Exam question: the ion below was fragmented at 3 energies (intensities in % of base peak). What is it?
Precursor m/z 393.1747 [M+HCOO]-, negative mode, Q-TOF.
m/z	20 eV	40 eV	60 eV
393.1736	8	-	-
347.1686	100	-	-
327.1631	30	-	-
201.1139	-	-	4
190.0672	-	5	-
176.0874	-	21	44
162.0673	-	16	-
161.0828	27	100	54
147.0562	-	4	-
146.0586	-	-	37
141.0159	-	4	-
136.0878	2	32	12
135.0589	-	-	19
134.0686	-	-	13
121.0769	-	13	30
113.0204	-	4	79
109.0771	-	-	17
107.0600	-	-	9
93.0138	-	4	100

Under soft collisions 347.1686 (C18H21F2N4O-) leads; under hard collisions 93.0138 (C6H2F-) leads.
Q: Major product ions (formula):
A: 347.1686 C18H21F2N4O-, 327.1631 C18H20FN4O-, 176.0874 C11H11FN-, 162.0673 C8H8N3O-, 161.0828 C8H9N4-, 136.0878 C7H10N3-, 121.0769 C7H9N2-, 113.0204 C6H3F2-
Q: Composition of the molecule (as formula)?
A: C18H22F2N4O
Q: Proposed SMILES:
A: Cc1cc(CNC(=O)NC(c2ccc(F)cc2F)C(C)C)nc(C)n1
